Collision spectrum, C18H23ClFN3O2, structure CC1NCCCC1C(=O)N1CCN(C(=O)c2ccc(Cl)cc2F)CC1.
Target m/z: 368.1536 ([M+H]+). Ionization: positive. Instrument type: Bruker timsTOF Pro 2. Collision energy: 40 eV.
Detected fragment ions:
# +++ [> 30 %]
98.097	325.111	126.092	156.986	243.069	226.043
# ++ [5–30 %]
200.027	82.065	70.065
# + [≤ 5 %]
368.153
Ion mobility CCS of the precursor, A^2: 191.8
